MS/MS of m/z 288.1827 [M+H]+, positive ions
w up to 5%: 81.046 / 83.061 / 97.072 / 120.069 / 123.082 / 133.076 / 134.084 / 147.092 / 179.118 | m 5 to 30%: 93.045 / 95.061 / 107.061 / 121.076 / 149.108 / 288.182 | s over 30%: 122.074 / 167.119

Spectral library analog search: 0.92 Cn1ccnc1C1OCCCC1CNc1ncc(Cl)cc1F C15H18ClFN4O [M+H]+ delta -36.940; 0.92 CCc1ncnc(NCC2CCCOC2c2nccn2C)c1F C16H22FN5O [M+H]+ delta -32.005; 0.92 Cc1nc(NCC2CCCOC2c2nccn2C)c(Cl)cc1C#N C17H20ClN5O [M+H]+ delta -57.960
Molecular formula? C15H21N5O
Report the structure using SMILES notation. Cc1cnc(NCC2CCCOC2c2nccn2C)nc1
Instrument: Bruker timsTOF Pro 2
Which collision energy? 20/40/60 eV combined
Collision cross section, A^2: 165.4
